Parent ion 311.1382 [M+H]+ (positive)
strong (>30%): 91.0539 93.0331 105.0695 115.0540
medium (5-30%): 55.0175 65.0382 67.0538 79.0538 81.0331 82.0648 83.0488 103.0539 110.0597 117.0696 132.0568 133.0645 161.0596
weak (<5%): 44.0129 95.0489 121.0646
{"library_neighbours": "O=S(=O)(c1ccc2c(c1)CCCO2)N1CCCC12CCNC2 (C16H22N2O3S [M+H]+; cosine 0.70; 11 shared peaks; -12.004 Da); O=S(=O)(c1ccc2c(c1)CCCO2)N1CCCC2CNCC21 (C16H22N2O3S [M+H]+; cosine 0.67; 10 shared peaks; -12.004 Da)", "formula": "C18H18N2O3", "smiles": "c1(CNC(=O)NCC(c2ccco2)c2ccco2)ccccc1", "instrument": "Orbitrap ID-X", "collision_energy": "NCE 60"}
